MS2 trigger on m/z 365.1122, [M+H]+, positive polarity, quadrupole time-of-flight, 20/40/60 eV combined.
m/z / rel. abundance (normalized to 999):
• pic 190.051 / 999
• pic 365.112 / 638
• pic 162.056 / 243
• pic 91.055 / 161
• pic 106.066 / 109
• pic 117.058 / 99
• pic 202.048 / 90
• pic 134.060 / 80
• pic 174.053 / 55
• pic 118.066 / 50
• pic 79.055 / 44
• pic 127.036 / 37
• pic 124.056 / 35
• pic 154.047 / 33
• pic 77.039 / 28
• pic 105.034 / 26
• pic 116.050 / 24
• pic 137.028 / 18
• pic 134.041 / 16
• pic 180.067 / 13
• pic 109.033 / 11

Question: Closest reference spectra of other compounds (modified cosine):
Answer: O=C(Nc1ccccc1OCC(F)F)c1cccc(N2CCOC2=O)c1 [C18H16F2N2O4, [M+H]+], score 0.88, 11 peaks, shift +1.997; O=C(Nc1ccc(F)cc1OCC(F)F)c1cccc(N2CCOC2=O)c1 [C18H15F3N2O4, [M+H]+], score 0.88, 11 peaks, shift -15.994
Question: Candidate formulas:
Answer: C11H15F3N8OS (+2.1 ppm), C11H24O11S (+2.7 ppm), C18H15F3N2O3 (+4.0 ppm), C12H16F3N6O2P (+6.8 ppm), C11H23Cl2FN4O4 (-8.6 ppm); 129 CHNOPSFCl formulas within 10 ppm
Question: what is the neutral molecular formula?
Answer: C18H15F3N2O3
Question: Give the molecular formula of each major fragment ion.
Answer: 202.048 C9H7F3NO+; 190.051 C10H8NO3+; 174.053 C8H7F3N+; 134.060 C8H8NO+; 124.056 C7H7FN+; 118.066 C8H8N+; 117.058 C8H7N+
Question: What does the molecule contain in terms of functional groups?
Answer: amide; carbamate; benzene ring; aryl fluoride
Question: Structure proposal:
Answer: O=C1OCCN1c1cccc(C(=O)N(CC(F)F)c2ccc(F)cc2)c1
